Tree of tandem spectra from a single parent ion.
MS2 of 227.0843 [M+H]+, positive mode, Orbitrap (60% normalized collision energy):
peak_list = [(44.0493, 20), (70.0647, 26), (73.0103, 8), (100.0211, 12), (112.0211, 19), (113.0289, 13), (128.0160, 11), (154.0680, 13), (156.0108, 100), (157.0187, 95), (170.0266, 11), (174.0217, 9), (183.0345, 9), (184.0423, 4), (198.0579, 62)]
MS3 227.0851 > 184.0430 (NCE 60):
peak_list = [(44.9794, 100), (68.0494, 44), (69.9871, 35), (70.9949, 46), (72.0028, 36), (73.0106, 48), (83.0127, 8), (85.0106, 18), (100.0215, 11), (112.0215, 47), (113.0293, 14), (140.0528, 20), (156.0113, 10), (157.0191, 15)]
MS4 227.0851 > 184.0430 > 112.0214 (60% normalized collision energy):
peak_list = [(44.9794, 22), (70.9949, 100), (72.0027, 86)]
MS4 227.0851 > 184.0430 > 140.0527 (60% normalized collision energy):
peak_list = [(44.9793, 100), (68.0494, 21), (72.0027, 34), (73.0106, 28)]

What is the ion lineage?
C10H15N2O2S+ -(C2H5N)-> C8H10NO2S+ -(C3H4O2)-> C5H6NS+
C10H15N2O2S+ -(C2H5N)-> C8H10NO2S+ -(CO2)-> C7H10NS+
MolecularFormula: C10H14N2O2S. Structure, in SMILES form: Cc1nc(C2CCCNC2)sc1C(=O)O.
